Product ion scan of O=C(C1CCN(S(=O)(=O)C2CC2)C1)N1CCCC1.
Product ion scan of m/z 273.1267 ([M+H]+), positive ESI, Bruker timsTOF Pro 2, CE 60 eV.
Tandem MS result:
[126.092:100(C7H12NO+) 72.082:71(C4H10N+) 70.066:40(C4H8N+) 68.050:16(C4H6N+) 98.060:9(C5H8NO+) 98.097:4(C6H12N+) 70.029:4(C3H4NO+) 110.098:4(C7H12N+)]
